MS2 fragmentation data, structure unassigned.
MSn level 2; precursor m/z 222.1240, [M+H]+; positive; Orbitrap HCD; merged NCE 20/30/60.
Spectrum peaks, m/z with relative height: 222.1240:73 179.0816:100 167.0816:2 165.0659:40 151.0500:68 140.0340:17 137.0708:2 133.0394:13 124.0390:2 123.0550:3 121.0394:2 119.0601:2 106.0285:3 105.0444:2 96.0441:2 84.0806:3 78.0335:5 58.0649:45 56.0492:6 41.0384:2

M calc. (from [M+H]+): 222.1240 - 1.0073 = 221.1167 Da
With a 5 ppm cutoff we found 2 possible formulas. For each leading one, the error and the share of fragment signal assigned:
C11H15N3O2 +1.3 ppm, 95%
C8H16FN3O3 -3.8 ppm, 49%
Formula C11H15N3O2 matches the most product ion signal (+1.3 ppm, 6 rings plus double bonds).
Observed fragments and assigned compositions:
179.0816 C9H11N2O2+, loss of C2H5N
165.0659 C8H9N2O2+, loss of C3H7N
151.0500 C7H7N2O2+, loss of C4H9N
133.0394 C7H5N2O+, loss of C4H11NO
106.0285 C6H4NO+, loss of C5H12N2O
84.0806 C5H10N+, loss of C6H6N2O2
78.0335 C5H4N+, loss of C6H12N2O2
58.0649 C3H8N+, loss of C8H8N2O2
56.0492 C3H6N+, loss of C8H10N2O2
Each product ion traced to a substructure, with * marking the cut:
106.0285 *C(=O)c1ccc(*)nc1
84.0806 *CCCNCC*
78.0335 *c1ccc(*)nc1
All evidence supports C11H15N3O2 with the connectivity O=C(O)c1ccc(N2CCCNCC2)nc1.
